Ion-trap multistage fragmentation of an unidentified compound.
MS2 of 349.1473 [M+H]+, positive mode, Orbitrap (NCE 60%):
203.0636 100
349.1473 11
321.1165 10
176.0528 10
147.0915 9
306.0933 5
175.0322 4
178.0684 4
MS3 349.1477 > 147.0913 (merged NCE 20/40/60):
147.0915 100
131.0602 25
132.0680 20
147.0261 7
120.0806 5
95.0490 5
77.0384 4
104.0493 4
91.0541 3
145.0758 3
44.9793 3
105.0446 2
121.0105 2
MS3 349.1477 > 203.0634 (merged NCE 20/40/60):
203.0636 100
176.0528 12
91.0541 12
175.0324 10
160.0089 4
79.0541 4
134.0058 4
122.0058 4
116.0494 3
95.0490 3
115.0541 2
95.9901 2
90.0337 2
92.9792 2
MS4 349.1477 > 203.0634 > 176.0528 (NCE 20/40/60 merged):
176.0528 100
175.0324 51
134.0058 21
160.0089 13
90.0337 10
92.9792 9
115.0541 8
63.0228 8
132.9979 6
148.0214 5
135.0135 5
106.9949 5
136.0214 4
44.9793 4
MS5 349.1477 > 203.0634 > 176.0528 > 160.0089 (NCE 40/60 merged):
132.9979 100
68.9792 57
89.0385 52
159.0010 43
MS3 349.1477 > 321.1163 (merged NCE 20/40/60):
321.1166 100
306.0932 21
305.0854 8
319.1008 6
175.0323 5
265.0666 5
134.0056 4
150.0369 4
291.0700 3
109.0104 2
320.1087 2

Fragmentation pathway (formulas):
C20H21N4S+ -(C11H10N2S)-> C9H11N2+
C20H21N4S+ -(C9H10N2)-> C11H11N2S+ -(CHN)-> C10H10NS+
C20H21N4S+ -(C2H4)-> C18H17N4S+
What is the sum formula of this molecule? C20H20N4S. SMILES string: Cc1nc(-n2cnc3cc(C)c(C)cc32)c2c3c(sc2n1)CCCC3.
